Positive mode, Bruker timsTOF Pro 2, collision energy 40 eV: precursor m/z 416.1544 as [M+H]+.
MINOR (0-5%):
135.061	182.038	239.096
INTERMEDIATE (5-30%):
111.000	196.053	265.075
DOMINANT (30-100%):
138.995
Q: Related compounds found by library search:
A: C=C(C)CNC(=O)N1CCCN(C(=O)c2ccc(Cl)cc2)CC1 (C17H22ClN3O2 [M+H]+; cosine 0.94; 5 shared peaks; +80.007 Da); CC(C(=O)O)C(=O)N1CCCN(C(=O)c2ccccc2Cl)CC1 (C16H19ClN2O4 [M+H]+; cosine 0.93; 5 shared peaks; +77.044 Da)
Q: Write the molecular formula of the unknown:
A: C22H23ClFN3O2
Q: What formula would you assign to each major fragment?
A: 265.075 C13H14ClN2O2+
Q: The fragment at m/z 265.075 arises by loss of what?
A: C9H10FN
Q: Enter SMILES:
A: O=C(NC1CC1c1cccc(F)c1)N1CCCN(C(=O)c2ccc(Cl)cc2)CC1
